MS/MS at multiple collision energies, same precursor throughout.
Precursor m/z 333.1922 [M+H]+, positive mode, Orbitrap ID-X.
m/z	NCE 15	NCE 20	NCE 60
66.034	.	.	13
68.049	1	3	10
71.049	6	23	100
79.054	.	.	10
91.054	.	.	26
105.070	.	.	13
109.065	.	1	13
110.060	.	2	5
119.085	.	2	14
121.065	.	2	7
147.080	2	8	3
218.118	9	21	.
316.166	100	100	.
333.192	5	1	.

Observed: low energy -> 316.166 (C17H22N3O3+) base peak; high energy -> 71.049 (C4H7O+) base peak.
Fragments: 316.166 C17H22N3O3+, 119.085 C9H11+, 109.065 C7H9O+, 105.070 C8H9+, 91.054 C7H7+, 71.049 C4H7O+, 66.034 C4H4N+
Formula: C17H24N4O3
Smiles: Cc1ccccc1OCC(O)Cn1cc(C(N)C2CCCO2)nn1
